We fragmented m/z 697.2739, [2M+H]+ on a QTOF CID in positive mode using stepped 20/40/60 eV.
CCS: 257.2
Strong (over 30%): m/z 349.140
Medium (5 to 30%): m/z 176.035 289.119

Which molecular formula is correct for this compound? C17H20N2O6. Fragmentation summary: 349.140 C17H21N2O6+, 289.119 C15H17N2O4+, 176.035 C9H6NO3+. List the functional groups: ester, amide, alcohol, methoxy, benzene ring, piperidine. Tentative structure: COC(=O)C(O)C1CCN(C(=O)c2cccc3c2oc(=O)n3C)CC1.
